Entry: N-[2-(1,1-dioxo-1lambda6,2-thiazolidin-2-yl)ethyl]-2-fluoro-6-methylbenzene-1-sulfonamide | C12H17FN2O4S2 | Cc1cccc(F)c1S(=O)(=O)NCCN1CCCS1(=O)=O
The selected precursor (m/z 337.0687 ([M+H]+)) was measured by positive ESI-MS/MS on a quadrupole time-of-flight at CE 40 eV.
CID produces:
Product m/z;INTENSITY %;label
216.051;8;
173.007;65;C7H6FO2S+
148.043;54;C5H10NO2S+
137.052;24;
135.023;2;
134.028;12;C4H8NO2S+
125.040;7;
120.012;6;C3H6NO2S+
109.045;100;C7H6F+
84.082;16;C5H10N+
83.030;8;
